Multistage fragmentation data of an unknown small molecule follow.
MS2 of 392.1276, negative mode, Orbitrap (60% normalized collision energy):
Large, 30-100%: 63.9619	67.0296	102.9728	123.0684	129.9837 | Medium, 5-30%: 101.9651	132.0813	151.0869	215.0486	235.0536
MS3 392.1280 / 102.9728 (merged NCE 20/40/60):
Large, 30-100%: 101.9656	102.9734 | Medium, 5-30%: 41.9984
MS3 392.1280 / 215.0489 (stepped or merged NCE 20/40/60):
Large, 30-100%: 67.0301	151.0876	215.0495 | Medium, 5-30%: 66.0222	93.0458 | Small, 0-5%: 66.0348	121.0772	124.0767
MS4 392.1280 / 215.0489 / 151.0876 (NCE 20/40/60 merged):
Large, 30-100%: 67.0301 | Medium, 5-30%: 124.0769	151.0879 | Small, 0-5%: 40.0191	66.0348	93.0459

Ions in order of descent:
C18H22N3O5S-, minus C10H11NO2 gives C8H11N2O3S-, minus O2S gives C8H11N2O-
Question: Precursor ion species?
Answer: [M-H]-
Question: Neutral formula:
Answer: C18H23N3O5S
Question: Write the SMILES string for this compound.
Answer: CN(c1cccc(CCC(=O)O)c1)S(=O)(=O)c1cnn(C2CCOCC2)c1
